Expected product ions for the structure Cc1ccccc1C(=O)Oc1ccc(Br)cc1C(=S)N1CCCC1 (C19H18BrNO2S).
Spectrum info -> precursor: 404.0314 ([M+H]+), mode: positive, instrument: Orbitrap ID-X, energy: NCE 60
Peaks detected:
65.038:3%, 91.054:65%, 107.049:3%, 109.064:20%, 119.049:100%
